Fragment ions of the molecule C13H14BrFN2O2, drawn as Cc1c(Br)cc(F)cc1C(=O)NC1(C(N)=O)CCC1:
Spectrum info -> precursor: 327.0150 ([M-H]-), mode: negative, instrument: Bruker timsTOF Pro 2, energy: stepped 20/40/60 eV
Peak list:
strong (>30%): 298.984 [C11H9BrFN2O2-] 327.016 [C13H13BrFN2O2-]
medium (5-30%): 78.920 [Br-] 111.020 [C4H3N2O2-]
weak (<5%): 229.962 [C8H6BrFNO-] 255.979 [C10H8BrFNO-] 280.973 [C11H7BrFN2O-]
Collision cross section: 163.5
